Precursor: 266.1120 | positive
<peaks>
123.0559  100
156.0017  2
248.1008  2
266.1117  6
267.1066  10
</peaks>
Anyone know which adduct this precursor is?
[M+H]+
What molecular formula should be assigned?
C10H14F3N3O2
Proposed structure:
Cc1cc(C(=O)NCC(C)(O)C(F)(F)F)nn1C
Instrument:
Bruker timsTOF Pro 2
Collision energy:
20/40/60 eV combined
Collision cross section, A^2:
153.1
